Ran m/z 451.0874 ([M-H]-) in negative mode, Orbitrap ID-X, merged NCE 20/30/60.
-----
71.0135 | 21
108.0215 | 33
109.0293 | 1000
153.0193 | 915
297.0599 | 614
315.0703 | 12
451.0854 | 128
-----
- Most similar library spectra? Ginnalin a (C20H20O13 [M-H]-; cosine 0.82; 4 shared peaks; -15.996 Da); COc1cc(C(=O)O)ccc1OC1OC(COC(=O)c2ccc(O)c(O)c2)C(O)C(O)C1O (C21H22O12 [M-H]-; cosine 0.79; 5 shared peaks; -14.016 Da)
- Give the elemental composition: C20H20O12
- Calculate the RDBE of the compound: 11
- Which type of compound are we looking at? Benzenoids > Benzene and substituted derivatives > Benzoic acids and derivatives
- Assigned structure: O=C(OCC1OC(OC(=O)c2ccc(O)c(O)c2)C(O)C(O)C1O)c1ccc(O)c(O)c1
